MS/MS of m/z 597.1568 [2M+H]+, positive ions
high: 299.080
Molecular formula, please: C11H14N4O4S. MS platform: Bruker timsTOF Pro 2. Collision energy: 20 eV. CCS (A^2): 226.5.
